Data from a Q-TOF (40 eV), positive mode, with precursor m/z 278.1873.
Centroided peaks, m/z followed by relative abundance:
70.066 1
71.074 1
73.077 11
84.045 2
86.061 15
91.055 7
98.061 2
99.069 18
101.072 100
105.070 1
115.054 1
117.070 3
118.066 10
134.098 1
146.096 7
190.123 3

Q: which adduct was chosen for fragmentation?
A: [M+H]+
Q: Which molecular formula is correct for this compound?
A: C15H23N3O2
Q: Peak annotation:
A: 118.066 C8H8N+; 101.072 C4H9N2O+; 99.069 C5H9NO+; 86.061 C4H8NO+; 73.077 C3H9N2+
Q: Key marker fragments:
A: 91.055 = benzyl/tropylium
Q: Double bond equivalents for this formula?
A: 6
Q: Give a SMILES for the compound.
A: CN(CC(N)=O)CC1OCCN(C)C1c1ccccc1
